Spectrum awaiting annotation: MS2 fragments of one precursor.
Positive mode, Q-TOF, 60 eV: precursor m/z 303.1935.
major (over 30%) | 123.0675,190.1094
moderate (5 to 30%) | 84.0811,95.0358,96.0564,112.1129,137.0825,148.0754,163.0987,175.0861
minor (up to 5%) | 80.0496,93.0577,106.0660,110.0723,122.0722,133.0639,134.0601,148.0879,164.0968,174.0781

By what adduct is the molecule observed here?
[M+H]+
Composition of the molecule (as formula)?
C15H22N6O
Candidate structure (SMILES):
CCc1cc(NC(C)C(=O)N2CCCCC2)n2ncnc2n1
